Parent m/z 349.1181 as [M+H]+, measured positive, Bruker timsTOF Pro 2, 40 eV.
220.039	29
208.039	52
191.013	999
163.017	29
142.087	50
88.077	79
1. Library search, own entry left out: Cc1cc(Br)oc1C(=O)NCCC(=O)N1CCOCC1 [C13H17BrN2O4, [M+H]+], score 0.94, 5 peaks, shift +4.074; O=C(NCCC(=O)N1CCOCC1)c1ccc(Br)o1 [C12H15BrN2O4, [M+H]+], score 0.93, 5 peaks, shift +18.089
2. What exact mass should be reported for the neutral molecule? 348.1097
3. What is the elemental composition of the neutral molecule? C15H16F4N2O3
4. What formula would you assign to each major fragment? 142.087 C7H12NO2+; 88.077 C4H10NO+
5. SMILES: O=C(NCCC(=O)N1CCOCC1)c1ccc(F)c(C(F)(F)F)c1
6. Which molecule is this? 4-fluoro-N-[3-(morpholin-4-yl)-3-oxopropyl]-3-(trifluoromethyl)benzamide
